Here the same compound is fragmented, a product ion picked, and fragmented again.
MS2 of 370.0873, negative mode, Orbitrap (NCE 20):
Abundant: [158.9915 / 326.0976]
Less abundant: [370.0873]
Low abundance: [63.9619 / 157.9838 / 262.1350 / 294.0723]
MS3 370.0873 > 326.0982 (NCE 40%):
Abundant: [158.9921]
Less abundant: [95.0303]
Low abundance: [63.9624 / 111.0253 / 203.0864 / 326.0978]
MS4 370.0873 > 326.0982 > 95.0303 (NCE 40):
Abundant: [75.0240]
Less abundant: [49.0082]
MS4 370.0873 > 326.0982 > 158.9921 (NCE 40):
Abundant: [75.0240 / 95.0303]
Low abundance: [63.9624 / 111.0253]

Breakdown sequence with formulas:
C15H17FN3O5S- -(CO2)-> C14H17FN3O3S- -(C8H13N3O3S)-> C6H4F-
C15H17FN3O5S- -(CO2)-> C14H17FN3O3S- -(C8H13N3O)-> C6H4FO2S-
{"adduct": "[M-H]-", "formula": "C15H18FN3O5S", "smiles": "O=S(=O)(Nc1c(C)nn(CCOC)c1C)c1ccc(C(=O)O)c(F)c1"}
